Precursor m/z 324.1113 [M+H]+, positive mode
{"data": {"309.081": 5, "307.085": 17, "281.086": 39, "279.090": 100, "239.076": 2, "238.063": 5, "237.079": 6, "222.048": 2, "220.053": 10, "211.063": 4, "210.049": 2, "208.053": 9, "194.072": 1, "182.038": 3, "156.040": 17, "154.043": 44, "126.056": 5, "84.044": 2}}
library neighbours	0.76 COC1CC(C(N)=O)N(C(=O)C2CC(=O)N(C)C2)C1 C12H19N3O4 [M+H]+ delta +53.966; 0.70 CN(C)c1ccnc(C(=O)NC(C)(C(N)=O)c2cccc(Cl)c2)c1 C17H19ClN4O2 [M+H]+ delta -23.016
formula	C15H18ClN3O3
fragments	307.085 C15H16ClN2O3+, 279.090 C14H16ClN2O2+, 154.043 C8H9ClN+
neutral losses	H3N (ammonia) to 307.085, CH3NO (formamide (or NH3 + CO)) to 279.090
smiles	CC(=O)N1CC(C(=O)NC(C)(C(N)=O)c2cccc(Cl)c2)C1
instrument	Bruker timsTOF Pro 2
collision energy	20 eV
ccs	179.6
